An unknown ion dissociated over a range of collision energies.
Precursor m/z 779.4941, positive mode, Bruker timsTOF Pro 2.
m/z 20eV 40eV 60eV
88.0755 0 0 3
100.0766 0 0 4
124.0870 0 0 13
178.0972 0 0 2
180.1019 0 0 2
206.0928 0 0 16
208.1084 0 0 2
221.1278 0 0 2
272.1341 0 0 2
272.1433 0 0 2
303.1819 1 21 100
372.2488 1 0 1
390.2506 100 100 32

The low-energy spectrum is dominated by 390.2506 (C20H32N5O3+), the high-energy spectrum by 303.1819 (C16H23N4O2+).
- Anyone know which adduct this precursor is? [2M+H]+
- From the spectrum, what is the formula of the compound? C20H31N5O3
- Structural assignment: CN1C(=O)CC(C(=O)N2CCC(C)(N3CCOCC3)CC2)C1c1nccn1C
